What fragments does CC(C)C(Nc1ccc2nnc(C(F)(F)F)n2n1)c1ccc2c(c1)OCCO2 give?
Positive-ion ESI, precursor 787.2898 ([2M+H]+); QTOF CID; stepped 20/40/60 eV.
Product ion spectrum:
191.1071 23 C12H15O2+
204.0497 12 C6H5F3N5+
394.1485 100 C18H19F3N5O2+
CCS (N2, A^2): 265.3
